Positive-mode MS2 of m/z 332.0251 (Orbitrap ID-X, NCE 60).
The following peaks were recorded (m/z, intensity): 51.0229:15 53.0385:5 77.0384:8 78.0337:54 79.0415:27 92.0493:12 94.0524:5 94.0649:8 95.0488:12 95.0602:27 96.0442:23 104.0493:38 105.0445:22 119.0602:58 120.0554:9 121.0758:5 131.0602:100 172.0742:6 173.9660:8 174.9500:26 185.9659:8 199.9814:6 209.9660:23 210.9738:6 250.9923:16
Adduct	[M+H]+
Neutral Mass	331.0181
Precursor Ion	C12H11BrN7+
Fragments	185.9659 C5H5BrN3+; 173.9660 C4H5BrN3+; 79.0415 C5H5N+; 78.0337 C5H4N+
Formula	C12H10BrN7
Rdbe	11
Groups	aniline nitrogen, pyridine, pyrimidine, aryl bromide
Smiles	Brc1cnc(NCc2cn(-c3ccncc3)nn2)nc1
